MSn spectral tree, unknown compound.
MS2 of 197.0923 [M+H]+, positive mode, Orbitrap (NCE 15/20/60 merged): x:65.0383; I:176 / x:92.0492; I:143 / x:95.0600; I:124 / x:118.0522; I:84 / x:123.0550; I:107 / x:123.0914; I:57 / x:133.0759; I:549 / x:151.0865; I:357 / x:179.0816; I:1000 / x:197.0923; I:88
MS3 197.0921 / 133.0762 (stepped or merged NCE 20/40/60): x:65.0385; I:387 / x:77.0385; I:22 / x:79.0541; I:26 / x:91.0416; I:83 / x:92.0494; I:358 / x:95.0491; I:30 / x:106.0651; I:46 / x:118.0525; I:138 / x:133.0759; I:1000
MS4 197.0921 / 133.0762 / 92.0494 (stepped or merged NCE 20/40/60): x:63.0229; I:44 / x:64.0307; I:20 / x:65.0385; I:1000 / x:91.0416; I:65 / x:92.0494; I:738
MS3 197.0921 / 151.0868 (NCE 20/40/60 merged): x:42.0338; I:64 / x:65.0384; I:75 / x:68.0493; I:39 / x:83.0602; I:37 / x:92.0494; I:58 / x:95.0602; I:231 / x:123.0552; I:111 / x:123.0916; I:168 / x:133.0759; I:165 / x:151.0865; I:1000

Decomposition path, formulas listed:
C9H13N2O3+, minus CH4O3 gives C8H9N2+, minus C2H3N gives C6H6N+
C9H13N2O3+, minus CH2O2 gives C8H11N2O+
- Elemental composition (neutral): C9H12N2O3
- Elucidated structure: C1CC(c2nn(C)cc2C(=O)O)CO1
- Which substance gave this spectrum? 1-methyl-3-(oxolan-3-yl)-1H-pyrazole-4-carboxylic acid
